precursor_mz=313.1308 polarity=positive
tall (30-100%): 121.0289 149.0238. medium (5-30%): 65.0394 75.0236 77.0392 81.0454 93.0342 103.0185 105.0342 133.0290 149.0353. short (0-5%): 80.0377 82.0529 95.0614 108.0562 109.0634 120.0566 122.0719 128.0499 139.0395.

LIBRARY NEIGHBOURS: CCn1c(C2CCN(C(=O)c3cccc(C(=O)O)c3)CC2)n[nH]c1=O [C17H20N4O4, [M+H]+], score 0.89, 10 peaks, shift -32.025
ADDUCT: [M+H]+
CANDIDATE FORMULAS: C8H21ClN8OS (-3.9 ppm), C16H16N4O3 (+4.1 ppm), C16H16F4N2 (-4.6 ppm), C13H20N4O3S (-6.7 ppm), C14H26Cl2O3 (-7.6 ppm); 41 CHNOPSFCl formulas within 10 ppm
FORMULA: C16H16N4O3
FRAGMENTS: 149.0238 C8H5O3+, 121.0289 C7H5O2+, 93.0342 C6H5O+
DIAGNOSTIC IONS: 105.0342 = benzoyl; 77.0392 = phenyl
RDBE: 11
GROUPS: carboxylic acid, amide, benzene ring, piperazine
SMILES: O=C(O)c1cccc(C(=O)N2CCN(c3cnccn3)CC2)c1
INSTRUMENT: Bruker timsTOF Pro 2
COLLISION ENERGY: 60 eV
CCS: 165.8
